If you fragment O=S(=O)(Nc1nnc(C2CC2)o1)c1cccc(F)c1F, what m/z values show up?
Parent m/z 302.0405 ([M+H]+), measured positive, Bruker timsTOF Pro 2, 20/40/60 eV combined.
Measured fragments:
+++ (>30%):
113.020 [C6H3F2+] 125.059 141.027 176.982 [C6H3F2O2S+] 302.042 [C11H10F2N3O3S+]
++ (5-30%):
81.045 [C4H5N2+] 82.053 [C4H6N2+] 124.051 [C5H6N3O+]
Ion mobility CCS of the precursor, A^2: 159.7
